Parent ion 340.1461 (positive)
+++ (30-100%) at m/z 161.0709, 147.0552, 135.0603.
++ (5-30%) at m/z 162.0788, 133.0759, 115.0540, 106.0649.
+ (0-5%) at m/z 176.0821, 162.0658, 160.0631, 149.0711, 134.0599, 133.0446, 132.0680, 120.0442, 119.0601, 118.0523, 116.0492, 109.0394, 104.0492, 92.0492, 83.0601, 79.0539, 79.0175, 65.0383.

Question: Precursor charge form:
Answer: [M+H]+
Question: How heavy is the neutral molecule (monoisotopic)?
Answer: 339.1383
Question: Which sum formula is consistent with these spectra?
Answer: C19H18FN3O2
Question: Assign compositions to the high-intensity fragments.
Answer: 161.0709 C9H9N2O+, 147.0552 C8H7N2O+, 135.0603 C9H8F+
Question: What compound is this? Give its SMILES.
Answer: Cn1nccc1-c1ccc(CNC(=O)C2(c3ccc(F)cc3)CC2)o1
Question: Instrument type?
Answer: Orbitrap ID-X
Question: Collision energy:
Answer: 60% (normalized)
